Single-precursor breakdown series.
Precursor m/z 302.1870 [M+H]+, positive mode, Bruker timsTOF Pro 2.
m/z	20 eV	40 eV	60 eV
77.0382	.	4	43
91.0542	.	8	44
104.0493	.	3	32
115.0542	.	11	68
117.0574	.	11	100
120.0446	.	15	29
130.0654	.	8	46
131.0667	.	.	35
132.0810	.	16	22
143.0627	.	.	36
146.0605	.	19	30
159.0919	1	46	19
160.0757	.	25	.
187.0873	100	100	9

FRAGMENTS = 187.0873 C11H11N2O+; 159.0919 C10H11N2+; 91.0542 C7H7+; 77.0382 C6H5+
FORMULA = C17H23N3O2
NAME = [(3-ethyloxetan-3-yl)methyl]({[1-(2-methoxyphenyl)-1H-pyrazol-5-yl]methyl})amine
SMILES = CCC1(CNCc2ccnn2-c2ccccc2OC)COC1
